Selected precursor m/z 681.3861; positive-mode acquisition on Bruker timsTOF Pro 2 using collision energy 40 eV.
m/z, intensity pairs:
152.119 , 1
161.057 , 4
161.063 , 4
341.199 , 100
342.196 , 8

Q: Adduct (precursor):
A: [2M+H]+
Q: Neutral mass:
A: 340.1899
Q: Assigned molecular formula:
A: C19H24N4O2
Q: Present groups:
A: methoxy, secondary amine, benzene ring, furan
Q: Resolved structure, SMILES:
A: COc1cccc2cc(CNCCc3nnc4n3CCCCC4)oc12
Q: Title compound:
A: [(7-methoxy-1-benzofuran-2-yl)methyl](2-{5H,6H,7H,8H,9H-[1,2,4]triazolo[4,3-a]azepin-3-yl}ethyl)amine
